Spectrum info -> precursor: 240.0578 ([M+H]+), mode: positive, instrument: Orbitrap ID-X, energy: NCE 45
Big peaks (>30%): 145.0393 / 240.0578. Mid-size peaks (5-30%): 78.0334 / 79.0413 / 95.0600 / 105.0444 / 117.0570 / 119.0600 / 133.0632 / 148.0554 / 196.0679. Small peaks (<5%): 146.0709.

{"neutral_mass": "239.0506", "precursor_ion": "C10H8F2N3O2+", "fragments": "196.0679 C9H8F2N3+; 146.0709 C8H8N3+; 79.0413 C5H5N+; 78.0334 C5H4N+", "neutral_losses": "CO2 (carbon dioxide) to 196.0679", "formula": "C10H7F2N3O2", "rdbe": "8", "groups": "carboxylic acid; pyridine; pyrazole", "smiles": "c1(C(F)F)c(C(=O)O)cnn1-c1ccncc1"}
